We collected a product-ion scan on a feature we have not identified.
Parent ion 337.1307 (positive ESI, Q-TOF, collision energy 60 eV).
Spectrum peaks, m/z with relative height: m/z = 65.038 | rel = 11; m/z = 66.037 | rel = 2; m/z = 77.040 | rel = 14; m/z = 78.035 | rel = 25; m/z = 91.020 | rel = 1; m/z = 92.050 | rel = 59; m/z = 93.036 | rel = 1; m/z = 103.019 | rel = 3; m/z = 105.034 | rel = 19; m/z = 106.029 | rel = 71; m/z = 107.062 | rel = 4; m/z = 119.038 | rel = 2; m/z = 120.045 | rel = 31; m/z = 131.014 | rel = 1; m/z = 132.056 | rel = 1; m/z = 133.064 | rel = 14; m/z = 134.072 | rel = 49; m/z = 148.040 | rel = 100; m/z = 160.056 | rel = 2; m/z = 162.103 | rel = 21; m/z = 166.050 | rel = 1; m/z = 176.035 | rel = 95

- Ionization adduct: [M+H]+
- Theoretical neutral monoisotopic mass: 336.1222
- Write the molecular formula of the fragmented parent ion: C18H17N4O3+
- Assigned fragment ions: 176.035 C9H6NO3+; 162.103 C9H12N3+; 148.040 C8H6NO2+; 134.072 C7H8N3+; 120.045 C7H6NO+; 106.029 C6H4NO+; 92.050 C6H6N+; 78.035 C5H4N+
- Calculated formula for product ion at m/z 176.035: C9H6NO3+
- Mass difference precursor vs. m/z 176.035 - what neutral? C9H11N3
- Informative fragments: 105.034 = benzoyl; 77.040 = phenyl
- Formula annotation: C18H16N4O3
- Double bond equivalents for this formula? 13
- Groups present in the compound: amide; lactam; benzene ring; imidazole
- Report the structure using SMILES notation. CCn1c(NC(=O)c2ccc3c(c2)OCC(=O)N3)nc2ccccc21
